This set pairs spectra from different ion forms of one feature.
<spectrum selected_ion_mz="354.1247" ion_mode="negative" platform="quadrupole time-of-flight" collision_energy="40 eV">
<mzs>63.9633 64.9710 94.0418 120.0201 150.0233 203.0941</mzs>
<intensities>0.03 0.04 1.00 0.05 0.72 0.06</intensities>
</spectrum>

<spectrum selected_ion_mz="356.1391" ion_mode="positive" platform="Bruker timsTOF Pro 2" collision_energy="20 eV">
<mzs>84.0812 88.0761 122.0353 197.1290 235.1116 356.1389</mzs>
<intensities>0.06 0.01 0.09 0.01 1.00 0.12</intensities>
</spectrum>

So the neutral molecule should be 355.1320 from 354.1247 as [M-H]-, 355.1318 from 356.1391 as [M+H]+.
FORMULA	C14H21N5O4S
FRAGMENTS	from the [M-H]- precursor, 203.0941 C10H11N4O-, 150.0233 C4H8NO3S-, 120.0201 C5H2N3O-, 94.0418 C4H4N3-, 64.9710 HO2S-
SMILES	O=C(Nc1ccnnc1)N1CCCC(S(=O)(=O)N2CCOCC2)C1
